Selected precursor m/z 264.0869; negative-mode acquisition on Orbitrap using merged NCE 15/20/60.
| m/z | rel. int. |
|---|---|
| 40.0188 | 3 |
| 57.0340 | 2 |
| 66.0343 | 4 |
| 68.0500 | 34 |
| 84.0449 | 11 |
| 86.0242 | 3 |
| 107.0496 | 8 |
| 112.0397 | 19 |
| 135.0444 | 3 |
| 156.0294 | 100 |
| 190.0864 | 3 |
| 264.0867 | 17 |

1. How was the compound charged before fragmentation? [M-H]-
2. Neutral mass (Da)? 265.0950
3. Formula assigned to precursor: C13H14NO5-
4. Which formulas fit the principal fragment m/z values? 156.0294 C6H6NO4-, 112.0397 C5H6NO2-, 107.0496 C7H7O-, 84.0449 C4H6NO-, 68.0500 C4H6N-
5. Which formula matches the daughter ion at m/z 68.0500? C4H6N-
6. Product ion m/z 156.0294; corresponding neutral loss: C7H8O
7. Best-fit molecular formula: C13H15NO5
8. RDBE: 7
9. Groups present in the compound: carboxylic acid; carbamate; benzene ring; morpholine
10. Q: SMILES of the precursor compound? O=C(O)C1COCCN1C(=O)OCc1ccccc1
